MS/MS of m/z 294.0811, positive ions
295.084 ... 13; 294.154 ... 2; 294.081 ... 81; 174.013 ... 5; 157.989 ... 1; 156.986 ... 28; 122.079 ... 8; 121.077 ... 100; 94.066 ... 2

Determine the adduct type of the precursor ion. [M+H]+. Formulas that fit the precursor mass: C11H14ClF2N3O2 (-1.5 ppm), C14H13ClFN3O (+2.4 ppm), C9H18F3NO2S2 (+2.5 ppm), C13H18Cl2FNO (-3.8 ppm); 42 CHNOPSFCl formulas within 10 ppm. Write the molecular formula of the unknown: C14H13ClFN3O. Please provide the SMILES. O=C(NC1CCc2[nH]ncc2C1)c1cc(F)ccc1Cl. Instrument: Bruker timsTOF Pro 2. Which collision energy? 20 eV. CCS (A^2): 170.1.
